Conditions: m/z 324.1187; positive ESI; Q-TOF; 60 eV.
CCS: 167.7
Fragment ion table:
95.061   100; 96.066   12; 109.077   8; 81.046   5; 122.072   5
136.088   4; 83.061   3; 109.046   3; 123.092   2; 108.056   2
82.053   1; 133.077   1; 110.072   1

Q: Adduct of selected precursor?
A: [M+H]+
Q: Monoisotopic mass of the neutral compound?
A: 323.1104
Q: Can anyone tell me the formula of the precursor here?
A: C15H19FN3O2S+
Q: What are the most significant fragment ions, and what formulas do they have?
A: 122.072 C6H8N3+, 109.046 C7H6F+, 83.061 C4H7N2+
Q: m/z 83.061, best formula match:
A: C4H7N2+
Q: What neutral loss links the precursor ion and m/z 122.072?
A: C9H11FO2S
Q: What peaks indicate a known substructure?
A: 109.046 = fluorobenzyl
Q: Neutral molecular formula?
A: C15H18FN3O2S
Q: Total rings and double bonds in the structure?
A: 8
Q: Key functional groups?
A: sulfonamide, benzene ring, imidazole, aryl fluoride
Q: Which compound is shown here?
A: N-cyclopropyl-4-fluoro-2-methyl-N-[(1-methyl-1H-imidazol-2-yl)methyl]benzene-1-sulfonamide
Q: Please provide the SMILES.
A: Cc1cc(F)ccc1S(=O)(=O)N(Cc1nccn1C)C1CC1
